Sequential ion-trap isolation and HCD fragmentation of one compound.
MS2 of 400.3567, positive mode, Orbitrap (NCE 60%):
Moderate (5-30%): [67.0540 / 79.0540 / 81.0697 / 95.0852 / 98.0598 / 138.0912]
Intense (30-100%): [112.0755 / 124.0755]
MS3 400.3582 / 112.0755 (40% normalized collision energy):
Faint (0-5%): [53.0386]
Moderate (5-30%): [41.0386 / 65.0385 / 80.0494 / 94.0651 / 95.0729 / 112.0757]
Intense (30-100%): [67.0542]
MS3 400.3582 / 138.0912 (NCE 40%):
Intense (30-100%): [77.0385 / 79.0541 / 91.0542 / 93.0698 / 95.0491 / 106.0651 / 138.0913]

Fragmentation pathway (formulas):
C27H46NO+, minus C21H36 gives C6H10NO+
C27H46NO+, minus C19H34 gives C8H12NO+
- Which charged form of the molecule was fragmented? [M+H]+
- Formula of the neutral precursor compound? C27H45NO
- SMILES: CC(C)CCCC(C)C1CCC2C3CCC4=CC(=NO)CCC4(C)C3CCC12C
- State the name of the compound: Olesoxime
